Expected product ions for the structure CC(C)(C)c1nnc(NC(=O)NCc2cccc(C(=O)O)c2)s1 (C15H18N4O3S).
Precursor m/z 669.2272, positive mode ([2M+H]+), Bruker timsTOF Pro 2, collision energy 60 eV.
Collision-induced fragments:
strong (above 30% of base peak): 158.0751
medium (5-30%): 160.0706, 160.0394
weak (below 5%): 160.0756, 75.0016
